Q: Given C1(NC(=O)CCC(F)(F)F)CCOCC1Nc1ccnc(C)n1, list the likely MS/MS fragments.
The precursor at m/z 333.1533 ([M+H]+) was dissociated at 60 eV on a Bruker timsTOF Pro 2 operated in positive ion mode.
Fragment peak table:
**large** 136.0878, 122.0722, 110.0720
**medium** 100.0765, 95.0608, 93.0453, 83.0494, 69.0451
